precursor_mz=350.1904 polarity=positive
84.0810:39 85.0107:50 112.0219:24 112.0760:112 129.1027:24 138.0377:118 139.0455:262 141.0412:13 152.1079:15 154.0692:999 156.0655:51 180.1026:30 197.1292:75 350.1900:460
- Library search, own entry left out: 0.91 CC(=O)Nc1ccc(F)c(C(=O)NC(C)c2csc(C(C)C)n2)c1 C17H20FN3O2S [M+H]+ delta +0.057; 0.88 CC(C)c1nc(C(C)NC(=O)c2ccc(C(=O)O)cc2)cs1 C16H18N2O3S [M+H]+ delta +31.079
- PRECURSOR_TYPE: [M+H]+
- What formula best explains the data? C18H27N3O2S
- Key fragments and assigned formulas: 197.1292 C10H17N2O2+, 154.0692 C8H12NS+, 139.0455 C7H9NS+, 138.0377 C7H8NS+, 112.0760 C6H10NO+
- Substructure-indicative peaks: 84.0810 = tetrahydropyridinium (piperidine type)
- Can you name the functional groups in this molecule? amide, piperidine, thiazole
- Predicted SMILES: CC(C)c1nc(C(C)NC(=O)C2CCN(C(=O)C3CC3)CC2)cs1
- Instrument: Bruker timsTOF Pro 2
- CE: 20/40/60 eV combined
- Collision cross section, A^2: 178.6
